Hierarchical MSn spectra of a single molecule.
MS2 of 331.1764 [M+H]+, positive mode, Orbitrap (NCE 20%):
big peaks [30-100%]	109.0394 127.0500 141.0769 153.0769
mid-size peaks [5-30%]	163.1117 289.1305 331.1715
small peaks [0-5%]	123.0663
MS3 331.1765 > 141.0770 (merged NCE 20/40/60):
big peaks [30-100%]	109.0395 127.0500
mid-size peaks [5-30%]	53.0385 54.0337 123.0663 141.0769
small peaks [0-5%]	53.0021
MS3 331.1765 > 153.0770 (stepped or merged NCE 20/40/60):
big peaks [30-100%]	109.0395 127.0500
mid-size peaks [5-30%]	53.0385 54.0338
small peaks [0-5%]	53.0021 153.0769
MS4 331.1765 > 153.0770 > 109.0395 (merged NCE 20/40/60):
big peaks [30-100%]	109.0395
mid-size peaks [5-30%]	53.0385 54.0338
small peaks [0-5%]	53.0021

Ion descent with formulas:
C17H23N4O3+ -(C12H14O2)-> C5H9N4O+
C17H23N4O3+ -(C11H14O2)-> C6H9N4O+ -(CH4N2)-> C5H5N2O+
{"formula": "C17H22N4O3", "smiles": "Cc1ccc(C(C)C)c(OCC(=O)NNC(=O)c2cc(C)[nH]n2)c1"}
